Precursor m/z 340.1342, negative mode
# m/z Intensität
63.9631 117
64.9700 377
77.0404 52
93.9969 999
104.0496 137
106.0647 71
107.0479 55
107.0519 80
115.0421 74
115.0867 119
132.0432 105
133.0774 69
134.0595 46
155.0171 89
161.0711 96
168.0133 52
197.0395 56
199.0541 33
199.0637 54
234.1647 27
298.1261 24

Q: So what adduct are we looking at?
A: [M-H]-
Q: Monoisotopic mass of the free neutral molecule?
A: 341.1409
Q: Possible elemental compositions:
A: C15H23N3O4S (+1.6 ppm), C10H24ClN7O2S (+4.1 ppm), C17H21F2NO4 (-7.0 ppm); 52 CHNOPSFCl formulas within 10 ppm
Q: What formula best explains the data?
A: C15H23N3O4S
Q: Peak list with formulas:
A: 115.0867 C5H11N2O-, 104.0496 C7H6N-, 93.9969 CH4NO2S-, 64.9700 HO2S-, 63.9631 O2S-
Q: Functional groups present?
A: amide, sulfonamide, benzene ring
Q: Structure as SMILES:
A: CNS(=O)(=O)c1cccc(CNC(=O)C(NC(C)=O)C(C)C)c1
Q: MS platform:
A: Bruker timsTOF Pro 2
Q: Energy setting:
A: 60 eV
Q: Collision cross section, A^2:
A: 175.3
